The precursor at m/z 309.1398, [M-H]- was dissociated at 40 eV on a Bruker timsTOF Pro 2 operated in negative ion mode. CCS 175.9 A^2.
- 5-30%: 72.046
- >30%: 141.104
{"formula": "C14H22N4O2S", "fragments": "141.104 C7H13N2O-, 72.046 C3H6NO-", "smiles": "CCc1cnc(CNC(=O)N2CCCC(C(=O)NC)C2)s1"}
